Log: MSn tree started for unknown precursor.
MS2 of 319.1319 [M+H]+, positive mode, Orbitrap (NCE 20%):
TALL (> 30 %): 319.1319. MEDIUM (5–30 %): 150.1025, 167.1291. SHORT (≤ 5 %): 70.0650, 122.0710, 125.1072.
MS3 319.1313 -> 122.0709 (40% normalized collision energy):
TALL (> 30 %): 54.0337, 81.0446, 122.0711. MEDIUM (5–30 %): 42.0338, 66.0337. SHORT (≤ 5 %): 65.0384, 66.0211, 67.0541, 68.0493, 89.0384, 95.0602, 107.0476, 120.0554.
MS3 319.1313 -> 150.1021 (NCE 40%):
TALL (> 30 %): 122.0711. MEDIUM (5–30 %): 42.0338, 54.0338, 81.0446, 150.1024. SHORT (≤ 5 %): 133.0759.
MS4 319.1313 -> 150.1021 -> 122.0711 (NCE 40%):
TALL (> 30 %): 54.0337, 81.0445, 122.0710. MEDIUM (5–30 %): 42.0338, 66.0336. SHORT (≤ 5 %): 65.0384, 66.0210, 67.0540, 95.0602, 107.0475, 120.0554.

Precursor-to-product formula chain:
C16H20ClN4O+ -(C10H12ClNO)-> C6H8N3+
C16H20ClN4O+ -(C8H8ClNO)-> C8H12N3+ -(C2H4)-> C6H8N3+
Neutral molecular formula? C16H19ClN4O. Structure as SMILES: CCn1nc(C)c(C=NNC(=O)Cc2ccc(Cl)cc2)c1C.
